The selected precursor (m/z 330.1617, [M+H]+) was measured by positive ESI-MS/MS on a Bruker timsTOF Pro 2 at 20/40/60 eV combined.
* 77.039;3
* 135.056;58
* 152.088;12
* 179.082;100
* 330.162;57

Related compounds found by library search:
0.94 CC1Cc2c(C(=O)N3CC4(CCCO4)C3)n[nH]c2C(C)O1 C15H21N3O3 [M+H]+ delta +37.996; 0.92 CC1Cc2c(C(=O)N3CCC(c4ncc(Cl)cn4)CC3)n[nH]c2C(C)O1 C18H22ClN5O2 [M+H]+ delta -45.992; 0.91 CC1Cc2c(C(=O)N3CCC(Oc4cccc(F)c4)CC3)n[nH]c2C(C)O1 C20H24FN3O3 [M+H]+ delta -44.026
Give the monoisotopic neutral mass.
329.1540
Possible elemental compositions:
C18H20FN3O2 (+1.4 ppm), C11H25FN3O5P (+8.6 ppm), C15H24FN3O2S (-8.8 ppm); 39 CHNOPSFCl formulas within 10 ppm
What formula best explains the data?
C18H20FN3O2
Indicative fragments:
77.039 = phenyl
Connectivity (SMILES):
CC1Cc2c(C(=O)N3CCc4cccc(F)c4C3)n[nH]c2C(C)O1
